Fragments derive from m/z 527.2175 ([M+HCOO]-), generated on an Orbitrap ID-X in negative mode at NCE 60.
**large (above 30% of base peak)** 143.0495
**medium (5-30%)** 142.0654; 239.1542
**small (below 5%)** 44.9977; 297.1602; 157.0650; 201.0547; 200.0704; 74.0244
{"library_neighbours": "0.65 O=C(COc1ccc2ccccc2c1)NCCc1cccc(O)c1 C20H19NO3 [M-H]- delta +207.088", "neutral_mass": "482.2206", "candidate_formulas": "C19H38ClF3N2O4S (0.0 ppm), C30H30N2O4 (-2.6 ppm), C19H35ClF4N2O5 (+4.6 ppm); 119 CHNOPSFCl formulas within 5 ppm", "formula": "C30H30N2O4", "groups": "amide, benzene ring", "smiles": "O=C(COc1ccc2ccccc2c1)NC1CCCCC1NC(=O)COc1ccc2ccccc2c1", "name": "2-(2-naphthyloxy)-N-(2-{[(2-naphthyloxy)acetyl]amino}cyclohexyl)acetamide"}
